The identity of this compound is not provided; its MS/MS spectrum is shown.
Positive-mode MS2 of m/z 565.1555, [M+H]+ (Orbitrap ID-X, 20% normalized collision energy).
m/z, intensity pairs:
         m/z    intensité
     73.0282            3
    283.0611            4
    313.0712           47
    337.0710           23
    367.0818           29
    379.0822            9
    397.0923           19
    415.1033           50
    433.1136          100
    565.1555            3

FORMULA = C26H28O14
NAME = Isovitexin 2''-O-arabinoside
SMILES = OC1C(O)COC(OC2C(c3c(O)cc4oc(-c5ccc(O)cc5)cc(=O)c4c3O)OC(CO)C(O)C2O)C1O
